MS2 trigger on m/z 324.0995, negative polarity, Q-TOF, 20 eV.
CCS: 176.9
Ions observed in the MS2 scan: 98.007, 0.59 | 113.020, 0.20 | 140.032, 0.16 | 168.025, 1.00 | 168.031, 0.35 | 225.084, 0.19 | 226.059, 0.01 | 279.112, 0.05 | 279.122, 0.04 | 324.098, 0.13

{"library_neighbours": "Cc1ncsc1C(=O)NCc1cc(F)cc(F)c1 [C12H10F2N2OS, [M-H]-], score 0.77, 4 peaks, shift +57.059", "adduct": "[M-H]-", "candidate_formulas": "C15H17F2N3OS (+2.3 ppm), C16H20ClNO4 (-4.0 ppm), C13H21ClFNO5 (-7.5 ppm), C11H20ClN3O6 (+8.3 ppm), C15H14F3N3O2 (+9.1 ppm); 55 CHNOPSFCl formulas within 10 ppm", "formula": "C15H17F2N3OS", "fragments": "225.084 C11H11F2N2O-; 140.032 C7H4F2N-; 98.007 C4H4NS-", "smiles": "CCC(NC(=O)NCc1cc(F)cc(F)c1)c1nc(C)cs1"}
